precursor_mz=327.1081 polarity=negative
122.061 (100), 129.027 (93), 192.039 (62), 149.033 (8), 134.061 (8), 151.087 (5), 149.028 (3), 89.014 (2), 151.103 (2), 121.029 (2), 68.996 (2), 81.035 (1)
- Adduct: [M-H]-
- Assigned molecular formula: C14H15F3N4O2
- Identify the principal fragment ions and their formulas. 192.039 C6H5F3N3O-; 149.033 C5H4F3N2-; 134.061 C8H8NO-; 129.027 C5H3F2N2-; 122.061 C7H8NO-
- Detected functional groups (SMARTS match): amide; pyridine; pyrazole; trifluoromethyl
- Suggested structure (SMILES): Cc1cc(C)c(CNC(=O)Cn2ccc(C(F)(F)F)n2)c(=O)[nH]1
- Instrument: Bruker timsTOF Pro 2
- Collision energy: 40 eV
- Collision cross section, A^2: 176.0
